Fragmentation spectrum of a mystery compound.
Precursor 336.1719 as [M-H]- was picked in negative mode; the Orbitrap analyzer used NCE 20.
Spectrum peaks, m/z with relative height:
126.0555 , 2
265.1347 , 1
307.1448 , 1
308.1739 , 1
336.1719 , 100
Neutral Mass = 337.1790
Formula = C20H23N3O2
Name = 3-methyl-6-oxo-N-{1-[4-(pyridin-3-yl)phenyl]ethyl}piperidine-3-carboxamide
Smiles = CC(NC(=O)C1(C)CCC(=O)NC1)c1ccc(-c2cccnc2)cc1
